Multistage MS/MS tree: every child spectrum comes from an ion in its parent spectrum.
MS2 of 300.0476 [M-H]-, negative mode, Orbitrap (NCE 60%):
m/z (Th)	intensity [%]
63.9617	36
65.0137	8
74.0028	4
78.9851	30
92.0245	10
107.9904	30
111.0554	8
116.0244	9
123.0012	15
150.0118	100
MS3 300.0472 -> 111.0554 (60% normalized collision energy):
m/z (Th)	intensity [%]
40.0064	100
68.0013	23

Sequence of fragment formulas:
C11H14N3O3S2- -(C6H7NO2S2)-> C5H7N2O-
{"formula": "C11H15N3O3S2", "name": "N-{2-METHYL-5-[5-(PROPAN-2-YL)-1,3,4-OXADIAZOL-2-YL]THIOPHEN-3-YL}METHANESULFONAMIDE", "smiles": "S(C)(=O)(=O)Nc1cc(-c2nnc(C(C)C)o2)sc1C"}
